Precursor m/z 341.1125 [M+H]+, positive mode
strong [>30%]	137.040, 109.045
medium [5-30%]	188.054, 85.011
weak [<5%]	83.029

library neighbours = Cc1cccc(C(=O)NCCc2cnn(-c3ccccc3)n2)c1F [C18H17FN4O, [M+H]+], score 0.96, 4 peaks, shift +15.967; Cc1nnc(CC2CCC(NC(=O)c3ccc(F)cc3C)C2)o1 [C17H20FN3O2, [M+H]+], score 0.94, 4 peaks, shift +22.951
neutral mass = 340.1046
formula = C19H17FN2OS
rdbe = 12
groups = amide; benzene ring; thiazole; aryl fluoride
smiles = Cc1c(F)cccc1C(=O)NCCc1csc(-c2ccccc2)n1
instrument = Bruker timsTOF Pro 2
collision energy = 40 eV
ccs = 178.8
